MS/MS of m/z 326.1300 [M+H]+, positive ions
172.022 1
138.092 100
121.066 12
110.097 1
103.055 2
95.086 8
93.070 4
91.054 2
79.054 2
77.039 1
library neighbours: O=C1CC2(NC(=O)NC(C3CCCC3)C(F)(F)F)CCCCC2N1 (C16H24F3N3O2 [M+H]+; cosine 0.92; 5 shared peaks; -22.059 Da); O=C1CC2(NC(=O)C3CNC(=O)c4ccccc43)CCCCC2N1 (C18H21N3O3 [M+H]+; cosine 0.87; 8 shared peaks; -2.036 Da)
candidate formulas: C15H17F2N3O3 (-3.3 ppm), C17H21ClFNO2 (-5.4 ppm), C12H21ClFN3O4 (+7.0 ppm), C13H22F2NO4P (-8.4 ppm); 45 CHNOPSFCl formulas within 10 ppm
formula: C15H17F2N3O3
fragments: 95.086 C7H11+, 93.070 C7H9+
rdbe: 8
groups: amide; lactam; pyridine
smiles: O=C1CC2(NC(=O)c3ccc(OC(F)F)nc3)CCCCC2N1
name: rac-N-[(3aR,7aS)-2-oxo-octahydro-1H-indol-3a-yl]-6-(difluoromethoxy)pyridine-3-carboxamide
instrument: Bruker timsTOF Pro 2
collision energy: 40 eV
ccs: 179.7
